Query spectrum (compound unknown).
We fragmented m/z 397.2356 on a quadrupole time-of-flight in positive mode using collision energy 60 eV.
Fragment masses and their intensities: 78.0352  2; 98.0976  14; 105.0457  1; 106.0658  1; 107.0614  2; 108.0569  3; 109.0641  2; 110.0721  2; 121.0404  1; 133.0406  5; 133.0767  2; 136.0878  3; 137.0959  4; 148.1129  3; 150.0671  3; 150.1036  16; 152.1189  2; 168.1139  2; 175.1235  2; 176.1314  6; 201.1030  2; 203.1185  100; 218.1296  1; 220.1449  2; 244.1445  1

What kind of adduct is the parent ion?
[M+H]+
Write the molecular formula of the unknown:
C21H28N6O2
Q: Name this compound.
N-[1-(1-methyl-1H-pyrazol-5-yl)-2-oxopiperidin-3-yl]-6-(4-methylpiperidin-1-yl)pyridine-3-carboxamide
Structure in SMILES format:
c1nc(N2CCC(C)CC2)ccc1C(=O)NC1CCCN(c2ccnn2C)C1=O
